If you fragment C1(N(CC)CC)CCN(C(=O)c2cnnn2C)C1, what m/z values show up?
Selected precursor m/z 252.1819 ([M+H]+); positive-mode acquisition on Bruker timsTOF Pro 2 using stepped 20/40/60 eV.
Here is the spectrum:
68.0494 = 7 C4H6N+
70.0653 = 10 C4H8N+
82.0289 = 40 C4H4NO+
82.0653 = 12 C5H8N+
84.0808 = 8 C5H10N+
85.0396 = 10
86.0965 = 16 C5H12N+
96.0446 = 7 C5H6NO+
98.0966 = 7 C6H12N+
112.1126 = 24 C7H14N+
115.1234 = 10 C6H15N2+
123.0920 = 7 C7H11N2+
126.1281 = 13 C8H16N+
141.1023 = 34 C7H13N2O+
143.1548 = 8 C8H19N2+
151.0872 = 9 C8H11N2O+
169.1339 = 33 C9H17N2O+
179.0927 = 12 C8H11N4O+
196.1449 = 10
252.1827 = 100 C12H22N5O+
CCS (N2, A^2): 158.2
